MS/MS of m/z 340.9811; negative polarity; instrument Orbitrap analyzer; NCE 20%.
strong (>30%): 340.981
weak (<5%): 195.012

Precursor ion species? [M-H]-
What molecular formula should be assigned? C15H12Cl2O3S
Structure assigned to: 1-(3,4-dichlorophenyl)-2-[(4-methylphenyl)sulfonyl]ethanone
Identify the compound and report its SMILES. Clc1ccc(C(=O)CS(=O)(=O)c2ccc(C)cc2)cc1Cl
